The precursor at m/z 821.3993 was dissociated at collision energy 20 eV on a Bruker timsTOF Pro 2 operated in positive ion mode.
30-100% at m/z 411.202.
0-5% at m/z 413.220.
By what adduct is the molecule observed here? [2M+H]+. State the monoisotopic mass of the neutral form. 410.1954. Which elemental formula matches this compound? C22H26N4O4.
